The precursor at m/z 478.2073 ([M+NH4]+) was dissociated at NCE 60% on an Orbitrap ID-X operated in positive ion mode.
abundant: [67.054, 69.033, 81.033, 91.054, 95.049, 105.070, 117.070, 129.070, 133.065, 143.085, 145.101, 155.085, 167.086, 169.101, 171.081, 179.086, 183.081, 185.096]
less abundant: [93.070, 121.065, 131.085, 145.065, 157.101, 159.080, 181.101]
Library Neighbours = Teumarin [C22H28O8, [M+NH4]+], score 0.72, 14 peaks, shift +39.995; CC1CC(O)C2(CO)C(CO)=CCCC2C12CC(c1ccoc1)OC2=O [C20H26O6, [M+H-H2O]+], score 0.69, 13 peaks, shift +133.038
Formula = C24H28O9
Fragments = 133.065 C9H9O+, 95.049 C6H7O+, 81.033 C5H5O+, 69.033 C4H5O+, 67.054 C5H7+
Np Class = Terpenoids > Diterpenoids
Smiles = CC(=O)OCC12C(=O)CC(C)C3(CC(c4ccoc4)OC3=O)C1CCC(OC(C)=O)C21CO1
Name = Teucryeminone
Main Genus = Teucrium
